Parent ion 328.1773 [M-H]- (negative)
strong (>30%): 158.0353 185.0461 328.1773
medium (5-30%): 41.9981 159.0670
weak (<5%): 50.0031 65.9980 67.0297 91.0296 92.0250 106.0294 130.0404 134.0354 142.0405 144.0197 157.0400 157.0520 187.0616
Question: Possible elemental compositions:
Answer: C17H31NOS2 (-0.4 ppm), C17H23N5O2 (-1.8 ppm), C14H29F2NO3S (+2.9 ppm); 14 CHNOPSFCl formulas within 5 ppm
Question: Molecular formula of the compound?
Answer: C17H23N5O2
Question: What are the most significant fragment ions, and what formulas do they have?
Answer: 185.0461 C9H5N4O-; 159.0670 C8H7N4-; 41.9981 CNO-
Question: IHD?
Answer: 9
Question: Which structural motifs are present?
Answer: methoxy; urea; pyridine; piperidine; pyrazole
Question: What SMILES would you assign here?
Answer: COCC1(C)CCN(C(=O)Nc2ccc(-n3cccn3)nc2)CC1
Question: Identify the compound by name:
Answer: 4-(methoxymethyl)-4-methyl-N-[6-(1H-pyrazol-1-yl)pyridin-3-yl]piperidine-1-carboxamide
Question: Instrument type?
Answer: Orbitrap ID-X
Question: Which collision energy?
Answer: NCE 45
